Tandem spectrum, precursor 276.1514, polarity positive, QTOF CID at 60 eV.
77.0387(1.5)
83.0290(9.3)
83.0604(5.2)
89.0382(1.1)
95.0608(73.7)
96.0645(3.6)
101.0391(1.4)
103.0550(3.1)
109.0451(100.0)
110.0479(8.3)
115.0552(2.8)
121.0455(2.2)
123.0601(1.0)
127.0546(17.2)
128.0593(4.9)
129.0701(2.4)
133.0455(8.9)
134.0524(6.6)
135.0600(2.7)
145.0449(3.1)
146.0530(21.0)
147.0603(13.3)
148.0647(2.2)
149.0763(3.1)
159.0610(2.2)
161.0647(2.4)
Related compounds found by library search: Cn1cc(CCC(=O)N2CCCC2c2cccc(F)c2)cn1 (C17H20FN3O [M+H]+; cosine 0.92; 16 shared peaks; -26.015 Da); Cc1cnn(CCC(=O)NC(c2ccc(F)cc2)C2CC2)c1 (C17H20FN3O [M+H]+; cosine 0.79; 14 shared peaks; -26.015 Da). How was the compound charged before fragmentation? [M+H]+. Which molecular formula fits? C15H18FN3O. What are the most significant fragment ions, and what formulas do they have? 146.0530 C10H7F+, 109.0451 C7H6F+, 95.0608 C5H7N2+. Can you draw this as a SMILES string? c1cn(C)c(CN2CC(O)CC2c2ccc(F)cc2)n1.
